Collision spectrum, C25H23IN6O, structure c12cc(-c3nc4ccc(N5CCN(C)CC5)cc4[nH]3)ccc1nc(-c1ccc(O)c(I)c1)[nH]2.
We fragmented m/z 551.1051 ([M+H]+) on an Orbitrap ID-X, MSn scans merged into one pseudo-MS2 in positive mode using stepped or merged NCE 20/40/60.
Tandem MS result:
(58.065, 44) [C3H8N+];(70.065, 48) [C4H8N+];(72.081, 31) [C4H10N+];(98.096, 77);(131.060, 23)
(133.076, 50);(337.133, 49);(338.140, 43) [C21H16N5+];(339.148, 70);(396.207, 73) [C24H24N6+]
(551.106, 100) [C25H24IN6O+]
